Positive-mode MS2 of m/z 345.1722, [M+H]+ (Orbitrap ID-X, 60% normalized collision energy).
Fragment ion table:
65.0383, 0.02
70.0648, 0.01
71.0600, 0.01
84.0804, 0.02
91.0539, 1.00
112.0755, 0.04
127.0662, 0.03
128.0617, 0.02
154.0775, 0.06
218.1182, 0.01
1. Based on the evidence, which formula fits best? C18H21FN4O2
2. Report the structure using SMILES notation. Cc1ncnc(N2CCN(C(=O)COCc3ccccc3)CC2)c1F
